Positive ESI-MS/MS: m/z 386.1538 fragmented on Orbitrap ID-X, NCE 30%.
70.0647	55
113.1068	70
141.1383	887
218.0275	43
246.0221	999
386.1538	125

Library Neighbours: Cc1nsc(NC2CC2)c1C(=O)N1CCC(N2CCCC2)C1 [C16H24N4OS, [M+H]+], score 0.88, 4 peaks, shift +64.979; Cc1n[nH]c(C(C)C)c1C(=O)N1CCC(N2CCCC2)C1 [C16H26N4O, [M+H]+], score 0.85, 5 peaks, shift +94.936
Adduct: [M+H]+
Candidate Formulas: C20H23N3O3S (+1.3 ppm), C12H24F5N3O3S (+1.7 ppm), C10H21F6N7S (-4.7 ppm); 51 CHNOPSFCl formulas within 5 ppm
Formula: C20H23N3O3S
Precursor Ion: C20H24N3O3S+
Fragments: 246.0221 C12H8NO3S+; 218.0275 C11H8NO2S+; 141.1383 C8H17N2+; 113.1068 C6H13N2+; 70.0647 C4H8N+
Smiles: c12cc(-c3nc(CC(=O)N4CCC(N5CCCC5)C4)cs3)ccc1OCO2
